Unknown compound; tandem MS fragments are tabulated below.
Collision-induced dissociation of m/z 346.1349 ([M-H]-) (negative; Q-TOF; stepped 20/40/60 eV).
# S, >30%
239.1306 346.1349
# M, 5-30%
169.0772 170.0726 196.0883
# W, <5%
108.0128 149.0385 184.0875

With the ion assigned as [M-H]-, the free molecule has mass 346.1349 + 1.0073 = 347.1422.
Elemental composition C16H21N5O2S (+1.7 ppm, RDBE 9), picked from 64 formulas within 10 ppm.
MS2 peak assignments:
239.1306 C14H15N4-, loss of C2H5NO2S
196.0883 C12H10N3-, loss of C4H10N2O2S
170.0726 C10H8N3-, loss of C6H12N2O2S
169.0772 C11H9N2-, loss of C5H11N3O2S
108.0128 C2H6NO2S-, loss of C14H14N4
Portions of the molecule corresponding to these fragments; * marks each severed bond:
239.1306 *N1CCN(c2ccnc(-c3ccccc3)n2)CC1
170.0726 *N(*)c1ccnc(-c2ccccc2)n1
108.0128 *S(=O)(=O)NCC
Verdict: CCNS(=O)(=O)N1CCN(c2ccnc(-c3ccccc3)n2)CC1 (formula C16H21N5O2S).
